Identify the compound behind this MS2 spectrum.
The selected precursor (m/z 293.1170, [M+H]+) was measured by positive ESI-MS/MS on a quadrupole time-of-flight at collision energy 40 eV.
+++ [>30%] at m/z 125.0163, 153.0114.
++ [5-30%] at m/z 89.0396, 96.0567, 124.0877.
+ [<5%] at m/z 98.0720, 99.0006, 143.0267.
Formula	C14H17ClN4O
Groups	amide, benzene ring, aryl chloride
Smiles	CCn1ncnc1C(C)NC(=O)c1cc(C)cc(Cl)c1
